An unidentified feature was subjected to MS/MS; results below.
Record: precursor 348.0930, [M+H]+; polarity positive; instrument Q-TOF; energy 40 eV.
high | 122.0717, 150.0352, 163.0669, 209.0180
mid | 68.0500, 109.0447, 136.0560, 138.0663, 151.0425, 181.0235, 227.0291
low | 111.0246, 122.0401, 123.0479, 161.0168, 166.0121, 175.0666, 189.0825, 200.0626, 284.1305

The [M+H]+ assignment implies a neutral mass of 348.0930 - 1.0073 = 347.0857 Da.
Formula: C15H14FN5O2S, +1.4 ppm, RDBE 11 (one of 84 candidates at 10 ppm).
The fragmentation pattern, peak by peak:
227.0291 C9H8FN2O2S+, loss of C6H7N3
209.0180 C9H6FN2OS+, loss of C6H9N3O
181.0235 C8H6FN2S+, loss of C7H9N3O2
163.0669 C9H8FN2+, loss of C6H7N3O2S
161.0168 C8H5N2S+, loss of C7H10FN3O2
122.0717 C6H8N3+, loss of C9H7FN2O2S
109.0447 C7H6F+, loss of C8H9N5O2S; fluorobenzyl
With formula C15H14FN5O2S, the structure that explains the spectrum is O=S(=O)(Cc1nc(C2CC2)n[nH]1)c1nccn1-c1cccc(F)c1.
